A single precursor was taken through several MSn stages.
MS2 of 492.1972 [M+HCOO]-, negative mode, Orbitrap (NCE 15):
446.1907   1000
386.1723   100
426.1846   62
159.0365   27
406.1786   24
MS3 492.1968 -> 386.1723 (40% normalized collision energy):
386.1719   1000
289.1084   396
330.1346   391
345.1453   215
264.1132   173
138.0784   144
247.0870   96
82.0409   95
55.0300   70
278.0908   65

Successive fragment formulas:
C22H25F3N7O3- -(CH5F3O2)-> C21H20N7O-
Q: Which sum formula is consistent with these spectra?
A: C21H24F3N7O
Q: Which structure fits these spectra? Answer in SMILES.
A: CNc1nc(C)nc(NC2CCCC(C(=O)NCc3ccc(C#N)cc3C(F)(F)F)C2)n1
